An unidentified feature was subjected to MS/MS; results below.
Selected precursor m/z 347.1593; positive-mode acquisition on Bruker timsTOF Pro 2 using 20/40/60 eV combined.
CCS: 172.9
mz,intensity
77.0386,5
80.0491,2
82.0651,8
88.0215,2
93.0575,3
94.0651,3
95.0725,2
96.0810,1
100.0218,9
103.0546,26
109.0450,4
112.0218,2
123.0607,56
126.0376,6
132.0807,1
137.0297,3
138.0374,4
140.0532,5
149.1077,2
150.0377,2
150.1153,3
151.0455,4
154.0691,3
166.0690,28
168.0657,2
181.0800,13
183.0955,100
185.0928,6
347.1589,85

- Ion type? [M+H]+
- What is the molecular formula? C19H23FN2OS
- Assigned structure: Cc1csc(C2CCN(C(=O)CC(C)c3ccc(F)cc3)CC2)n1
